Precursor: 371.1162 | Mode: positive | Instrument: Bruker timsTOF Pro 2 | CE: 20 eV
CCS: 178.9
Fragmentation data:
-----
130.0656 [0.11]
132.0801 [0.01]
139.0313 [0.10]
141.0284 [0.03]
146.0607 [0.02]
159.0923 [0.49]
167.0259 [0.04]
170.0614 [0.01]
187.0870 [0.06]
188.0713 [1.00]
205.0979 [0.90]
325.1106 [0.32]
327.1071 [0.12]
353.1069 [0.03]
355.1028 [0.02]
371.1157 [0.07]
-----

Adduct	[M+H]+
Formula	C20H19ClN2O3
Smiles	c12ccccc1c(CC(NC(=O)CCc1ccccc1Cl)C(=O)O)c[nH]2
